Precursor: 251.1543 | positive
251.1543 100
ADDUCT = [M+H]+
NEUTRAL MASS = 250.1470
FORMULA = C17H18N2
PRECURSOR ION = C17H19N2+
INSTRUMENT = Orbitrap ID-X
COLLISION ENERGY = NCE 20%
